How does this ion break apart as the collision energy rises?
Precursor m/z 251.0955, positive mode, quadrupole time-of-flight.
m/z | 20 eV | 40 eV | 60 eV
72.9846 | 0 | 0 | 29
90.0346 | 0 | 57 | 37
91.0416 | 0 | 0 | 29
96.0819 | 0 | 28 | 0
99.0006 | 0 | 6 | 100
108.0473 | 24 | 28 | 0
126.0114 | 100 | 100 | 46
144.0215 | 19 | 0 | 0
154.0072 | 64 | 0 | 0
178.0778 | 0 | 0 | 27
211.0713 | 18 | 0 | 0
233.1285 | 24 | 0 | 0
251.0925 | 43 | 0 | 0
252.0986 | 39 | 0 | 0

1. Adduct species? [M+H-H2O]+
2. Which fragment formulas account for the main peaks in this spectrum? 154.0072 C7H5ClNO+, 126.0114 C6H5ClN+, 96.0819 C6H10N+, 91.0416 C6H5N+, 90.0346 C6H4N+
3. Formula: C13H17ClN2O2
4. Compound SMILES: Cc1cnc(C(=O)N(C)CC(O)C2CC2)cc1Cl
5. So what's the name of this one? 4-chloro-N-(2-cyclopropyl-2-hydroxyethyl)-N,5-dimethylpyridine-2-carboxamide
